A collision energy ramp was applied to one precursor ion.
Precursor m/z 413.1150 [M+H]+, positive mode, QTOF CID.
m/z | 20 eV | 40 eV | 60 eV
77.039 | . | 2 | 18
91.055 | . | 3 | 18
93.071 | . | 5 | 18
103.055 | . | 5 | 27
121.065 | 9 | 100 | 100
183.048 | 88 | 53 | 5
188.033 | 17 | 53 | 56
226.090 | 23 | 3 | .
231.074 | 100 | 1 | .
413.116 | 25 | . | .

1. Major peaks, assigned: 231.074 C10H10F3N2O+, 226.090 C11H16NO2S+, 188.033 C8H5F3NO+, 183.048 C9H11O2S+, 91.055 C7H7+
2. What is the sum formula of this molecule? C19H19F3N2O3S
3. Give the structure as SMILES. CC(c1ccc(S(C)(=O)=O)cc1)N(C)Cc1nc2cc(C(F)(F)F)ccc2o1
